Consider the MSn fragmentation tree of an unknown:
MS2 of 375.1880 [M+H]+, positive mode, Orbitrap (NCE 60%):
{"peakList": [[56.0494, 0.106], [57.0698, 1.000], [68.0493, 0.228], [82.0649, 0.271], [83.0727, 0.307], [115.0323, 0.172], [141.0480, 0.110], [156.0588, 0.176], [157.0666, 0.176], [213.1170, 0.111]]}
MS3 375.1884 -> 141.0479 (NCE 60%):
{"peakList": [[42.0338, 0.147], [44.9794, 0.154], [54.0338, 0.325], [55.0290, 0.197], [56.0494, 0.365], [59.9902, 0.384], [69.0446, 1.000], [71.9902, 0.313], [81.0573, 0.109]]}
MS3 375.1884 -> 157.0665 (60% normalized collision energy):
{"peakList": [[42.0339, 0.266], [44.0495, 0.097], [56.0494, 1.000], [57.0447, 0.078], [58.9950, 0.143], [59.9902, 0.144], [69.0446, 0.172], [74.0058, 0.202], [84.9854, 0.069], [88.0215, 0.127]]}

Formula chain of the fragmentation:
C16H31N4O2S2+ -(C10H22N2O2S)-> C6H9N2S+
C16H31N4O2S2+ -(C10H20NO2S)-> C6H11N3S+
FORMULA	C16H30N4O2S2
SMILES	n1c(CC)nsc1N1CCCN(S(=O)(=O)CCCC(C)(C)C)CC1
